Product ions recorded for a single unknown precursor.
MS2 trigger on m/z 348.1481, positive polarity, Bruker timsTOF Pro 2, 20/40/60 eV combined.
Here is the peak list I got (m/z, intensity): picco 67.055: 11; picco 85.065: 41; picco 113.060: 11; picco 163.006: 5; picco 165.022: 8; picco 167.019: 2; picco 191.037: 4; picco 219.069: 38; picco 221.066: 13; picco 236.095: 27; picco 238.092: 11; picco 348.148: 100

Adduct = [M+H]+
Formula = C18H22ClN3O2
Smiles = c1cc(C#N)c(Cl)cc1N1CCC(NC(=O)C2CCOCC2)CC1
